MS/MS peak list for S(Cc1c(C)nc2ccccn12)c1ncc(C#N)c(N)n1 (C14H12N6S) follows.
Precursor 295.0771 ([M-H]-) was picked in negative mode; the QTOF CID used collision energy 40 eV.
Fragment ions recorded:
peak_list = {90.0102: 100, 91.0176: 20, 92.0261: 65, 119.0354: 12, 150.0002: 22, 151.0079: 9, 247.0731: 3, 261.0900: 21}
Collision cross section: 167.8
